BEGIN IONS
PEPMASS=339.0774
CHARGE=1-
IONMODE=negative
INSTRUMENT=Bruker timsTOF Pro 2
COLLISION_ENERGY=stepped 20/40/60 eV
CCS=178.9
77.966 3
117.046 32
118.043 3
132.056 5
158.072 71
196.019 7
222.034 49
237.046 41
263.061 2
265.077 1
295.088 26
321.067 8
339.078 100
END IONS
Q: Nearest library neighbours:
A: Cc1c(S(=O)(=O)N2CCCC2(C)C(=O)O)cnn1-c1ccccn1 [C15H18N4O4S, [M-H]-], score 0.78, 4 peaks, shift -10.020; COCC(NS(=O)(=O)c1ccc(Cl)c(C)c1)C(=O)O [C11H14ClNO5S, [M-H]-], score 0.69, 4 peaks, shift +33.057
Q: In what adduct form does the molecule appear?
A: [M-H]-
Q: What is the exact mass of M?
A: 340.0841
Q: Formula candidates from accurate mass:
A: C13H16N4O5S (+1.6 ppm), C11H10F6N6 (-7.2 ppm), C9H9F5N8O (+8.0 ppm); 101 CHNOPSFCl formulas within 10 ppm
Q: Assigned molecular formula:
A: C13H16N4O5S
Q: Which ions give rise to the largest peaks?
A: 237.046 C9H9N4O2S-; 222.034 C9H8N3O2S-; 158.072 C9H8N3-
Q: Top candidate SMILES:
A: Cc1c(S(=O)(=O)NC(CCO)C(=O)O)cnn1-c1ccccn1
